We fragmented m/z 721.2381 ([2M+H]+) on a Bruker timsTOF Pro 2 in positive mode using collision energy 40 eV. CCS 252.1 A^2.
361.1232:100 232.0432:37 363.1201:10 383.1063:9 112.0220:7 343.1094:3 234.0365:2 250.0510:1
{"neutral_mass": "360.1144", "formula": "C18H20N2O4S", "fragments": "232.0432 C12H10NO2S+; 112.0220 C5H6NS+", "groups": "carboxylic acid, amide, benzene ring, piperidine, thiazole", "smiles": "Cc1nc(COc2cccc(C(=O)N3CCCC(C(=O)O)C3)c2)cs1", "name": "1-{3-[(2-methyl-1,3-thiazol-4-yl)methoxy]benzoyl}piperidine-3-carboxylic acid"}
